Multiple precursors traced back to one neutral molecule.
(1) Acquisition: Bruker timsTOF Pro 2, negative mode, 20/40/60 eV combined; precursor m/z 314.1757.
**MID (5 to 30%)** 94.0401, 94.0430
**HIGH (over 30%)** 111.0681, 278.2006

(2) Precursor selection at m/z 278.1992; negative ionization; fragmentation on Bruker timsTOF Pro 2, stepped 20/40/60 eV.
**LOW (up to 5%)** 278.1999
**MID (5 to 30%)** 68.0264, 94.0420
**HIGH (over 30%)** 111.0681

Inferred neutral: 279.2063 from 314.1757 as [M+Cl]-; 279.2065 from 278.1992 as [M-H]-
1. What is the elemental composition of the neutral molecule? C14H25N5O
2. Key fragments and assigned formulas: from the [M+Cl]- precursor, 278.2006 C14H24N5O-; 111.0681 C4H7N4-; 94.0401 C4H4N3-
3. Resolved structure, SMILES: CC(CCC1CCCC1)NC(=O)NC(C)c1nc[nH]n1
4. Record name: 3-(4-cyclopentylbutan-2-yl)-1-[1-(1H-1,2,4-triazol-3-yl)ethyl]urea
